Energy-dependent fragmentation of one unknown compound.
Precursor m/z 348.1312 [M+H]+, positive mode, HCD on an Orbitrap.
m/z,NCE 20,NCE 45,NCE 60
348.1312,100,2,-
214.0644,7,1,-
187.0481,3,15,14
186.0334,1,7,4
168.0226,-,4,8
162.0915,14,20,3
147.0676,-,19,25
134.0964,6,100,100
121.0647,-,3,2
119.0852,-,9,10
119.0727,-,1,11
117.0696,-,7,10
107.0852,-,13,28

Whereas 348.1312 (C18H17F3N3O+) is the most intense fragment under gentle conditions, 134.0964 (C9H12N+) prevails under harsh ones.
1. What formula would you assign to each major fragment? 187.0481 C8H6F3N2+, 162.0915 C10H12NO+, 147.0676 C9H9NO+, 134.0964 C9H12N+, 119.0727 C8H9N+, 107.0852 C8H11+
2. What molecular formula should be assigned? C18H16F3N3O
3. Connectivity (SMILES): Cc1cc(C)cc(NC(=O)Cn2c(C(F)(F)F)nc3ccccc32)c1
